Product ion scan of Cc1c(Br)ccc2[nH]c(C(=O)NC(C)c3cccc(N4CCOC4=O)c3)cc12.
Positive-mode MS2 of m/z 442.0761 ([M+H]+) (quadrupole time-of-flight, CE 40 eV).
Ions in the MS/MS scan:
strong (>30%): 190.087 [C11H12NO2+]
medium (5-30%): 118.066 [C8H8N+] 131.074 [C9H9N+] 146.097 [C10H12N+] 235.971 [C10H7BrNO+]
weak (<5%): 105.071 [C8H9+] 117.058 [C8H7N+] 130.066 [C9H8N+] 144.081 [C10H10N+] 172.076 [C11H10NO+] 209.992 [C9H9BrN+]
CCS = 198.6
